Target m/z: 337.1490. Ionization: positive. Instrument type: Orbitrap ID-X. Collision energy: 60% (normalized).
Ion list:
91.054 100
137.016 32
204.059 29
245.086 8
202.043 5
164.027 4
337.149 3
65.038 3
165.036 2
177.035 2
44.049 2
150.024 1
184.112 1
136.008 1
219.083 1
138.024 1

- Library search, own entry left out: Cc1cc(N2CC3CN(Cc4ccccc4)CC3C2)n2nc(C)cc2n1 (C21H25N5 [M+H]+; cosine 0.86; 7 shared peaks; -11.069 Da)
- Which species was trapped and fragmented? [M+H]+
- Exact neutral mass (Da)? 336.1409
- Formulas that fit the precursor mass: C15H23ClF2N2O2 (+0.3 ppm), C10H20F4N4O4 (-1.0 ppm), C11H24F3N2O4P (-2.5 ppm), C19H20N4S (+2.5 ppm), C12H24ClF3N2O3 (-3.1 ppm); 27 CHNOPSFCl formulas within 5 ppm
- Proposed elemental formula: C19H20N4S
- Annotate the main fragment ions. 245.086 C12H13N4S+, 204.059 C10H10N3S+, 202.043 C10H8N3S+, 137.016 C6H5N2S+, 91.054 C7H7+
- Which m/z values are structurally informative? 91.054 = benzyl/tropylium
- Structure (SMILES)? c1(CN2CC3CN(c4nc5cnccc5s4)CC3C2)ccccc1
